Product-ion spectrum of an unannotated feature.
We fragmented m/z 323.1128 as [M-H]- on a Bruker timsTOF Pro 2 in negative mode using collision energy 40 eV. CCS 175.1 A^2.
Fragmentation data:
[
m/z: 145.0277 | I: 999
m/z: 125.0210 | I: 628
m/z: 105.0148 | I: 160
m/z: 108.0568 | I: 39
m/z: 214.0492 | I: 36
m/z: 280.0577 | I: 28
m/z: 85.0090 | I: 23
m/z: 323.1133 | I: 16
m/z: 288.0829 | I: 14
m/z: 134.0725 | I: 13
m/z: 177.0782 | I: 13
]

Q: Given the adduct [M-H]-, what is the neutral mass? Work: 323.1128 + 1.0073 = 324.1201 Da.
formula_candidates=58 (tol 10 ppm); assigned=C15H15F3N4O; error=+0.9 ppm; rdbe=9
Fragment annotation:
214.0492 C10H7F3NO-, loss of C5H7N3
145.0277 C7H4F3-, loss of C8H10N4O
125.0210 C7H3F2-, loss of C8H11FN4O
108.0568 C5H6N3-, loss of C10H8F3NO
105.0148 C7H2F-, loss of C8H12F2N4O
Annotation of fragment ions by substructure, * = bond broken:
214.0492 *C(C)NC(=O)c1ccc(C(F)F)c(F)c1
145.0277 *c1ccc(C(F)F)c(F)c1
108.0568 *c1nnc2n1CCC2
Spectrum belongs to 4-(difluoromethyl)-3-fluoro-N-(1-{5H,6H,7H-pyrrolo[2,1-c][1,2,4]triazol-3-yl}ethyl)benzamide (C15H15F3N4O); structure given as CC(NC(=O)c1ccc(C(F)F)c(F)c1)c1nnc2n1CCC2.
